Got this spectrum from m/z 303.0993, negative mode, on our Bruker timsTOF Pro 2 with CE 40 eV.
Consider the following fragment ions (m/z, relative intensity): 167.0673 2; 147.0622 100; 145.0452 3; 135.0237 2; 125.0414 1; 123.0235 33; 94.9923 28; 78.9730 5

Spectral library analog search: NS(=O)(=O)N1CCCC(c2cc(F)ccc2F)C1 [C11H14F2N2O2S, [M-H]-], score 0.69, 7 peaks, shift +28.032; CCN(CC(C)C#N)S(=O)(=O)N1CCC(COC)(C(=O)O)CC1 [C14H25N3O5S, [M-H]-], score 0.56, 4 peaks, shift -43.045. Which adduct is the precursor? [M-H]-. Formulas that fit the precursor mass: C15H16N2O5 (+2.2 ppm), C11H23F2O3PS (-2.6 ppm), C13H18F2N2O2S (+2.9 ppm), C11H20F3O4P (+4.8 ppm); 49 CHNOPSFCl formulas within 10 ppm. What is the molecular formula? C13H18F2N2O2S. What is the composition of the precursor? C13H17F2N2O2S-. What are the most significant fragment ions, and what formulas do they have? 123.0235 C2H7N2O2S-, 94.9923 H3N2O2S-, 78.9730 HNO2S-. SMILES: N(CC)S(=O)(=O)N1CCCC(c2cc(F)ccc2F)C1.
